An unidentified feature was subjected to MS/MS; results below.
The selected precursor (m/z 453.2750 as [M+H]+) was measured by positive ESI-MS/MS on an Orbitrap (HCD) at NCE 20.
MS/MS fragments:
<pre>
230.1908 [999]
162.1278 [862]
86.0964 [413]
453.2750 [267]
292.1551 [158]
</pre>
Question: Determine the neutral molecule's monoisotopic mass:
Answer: 452.2675
Question: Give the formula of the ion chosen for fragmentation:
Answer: C27H37N2O4+
Question: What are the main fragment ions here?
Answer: 230.1908 C16H24N+, 162.1278 C11H16N+, 86.0964 C5H12N+
Question: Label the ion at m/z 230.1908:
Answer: C16H24N+
Question: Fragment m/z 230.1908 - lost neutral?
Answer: C11H13NO4
Question: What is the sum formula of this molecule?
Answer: C27H36N2O4
Question: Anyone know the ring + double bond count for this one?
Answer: 11
Question: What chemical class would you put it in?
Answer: Phenylpiperidines
Question: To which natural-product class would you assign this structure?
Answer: Terpenoids; Diterpenoids
Question: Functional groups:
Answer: carboxylic acid; amide; aniline nitrogen; benzene ring; piperidine
Question: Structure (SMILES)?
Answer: CCOc1cc(CC(=O)NC(CC(C)C)c2ccccc2N2CCCCC2)ccc1C(=O)O
Question: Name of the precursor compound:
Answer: Repaglinide
